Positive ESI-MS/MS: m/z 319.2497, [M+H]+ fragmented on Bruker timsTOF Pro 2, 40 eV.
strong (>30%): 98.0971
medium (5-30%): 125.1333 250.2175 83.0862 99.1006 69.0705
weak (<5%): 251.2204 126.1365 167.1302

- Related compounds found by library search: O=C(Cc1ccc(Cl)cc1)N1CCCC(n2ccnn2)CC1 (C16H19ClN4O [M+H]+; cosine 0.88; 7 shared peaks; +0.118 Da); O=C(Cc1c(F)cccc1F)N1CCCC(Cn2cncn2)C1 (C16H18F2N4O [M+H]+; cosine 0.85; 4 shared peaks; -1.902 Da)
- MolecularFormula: C18H30N4O
- Fragment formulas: 250.2175 C16H28NO+, 125.1333 C9H17+, 98.0971 C6H12N+
- Proposed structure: CC1CC(C(=O)N2CCCC(n3ccnn3)CC2)CC(C)(C)C1
